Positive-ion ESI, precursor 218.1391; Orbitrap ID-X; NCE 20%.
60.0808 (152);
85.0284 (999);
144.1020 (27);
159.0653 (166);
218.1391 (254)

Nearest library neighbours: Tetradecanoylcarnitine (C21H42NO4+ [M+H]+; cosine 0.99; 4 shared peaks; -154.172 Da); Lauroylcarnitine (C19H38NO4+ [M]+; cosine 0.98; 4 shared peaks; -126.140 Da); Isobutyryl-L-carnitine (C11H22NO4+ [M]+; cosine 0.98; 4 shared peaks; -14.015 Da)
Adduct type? [M]+
Based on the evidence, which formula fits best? C10H20NO4+
Precursor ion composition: C10H20NO4+
Fragment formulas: 159.0653 C7H11O4+; 85.0284 C4H5O2+; 60.0808 C3H10N+
Parent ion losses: C3H9N (trimethylamine) to 159.0653
Identify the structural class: Lipids and lipid-like molecules > Fatty Acyls > Fatty acid esters
Pathway/superclass/class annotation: Fatty acids > Fatty esters > Fatty acyl carnitines
Assigned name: Propionyl-L-Carnitine
Enter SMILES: CCC(=O)OC(CC(=O)O)C[N+](C)(C)C
